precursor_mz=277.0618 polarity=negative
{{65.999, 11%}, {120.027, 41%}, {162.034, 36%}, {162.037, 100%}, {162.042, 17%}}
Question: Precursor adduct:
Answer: [M-H]-
Question: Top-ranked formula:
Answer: C13H11FN2O4
Question: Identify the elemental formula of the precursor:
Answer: C13H10FN2O4-
Question: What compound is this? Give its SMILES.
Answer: O=C(O)CCNC(=O)c1cc(-c2ccc(F)cc2)on1
Question: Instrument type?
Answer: Bruker timsTOF Pro 2
Question: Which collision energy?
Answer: 20/40/60 eV combined
Question: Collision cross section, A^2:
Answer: 167.0
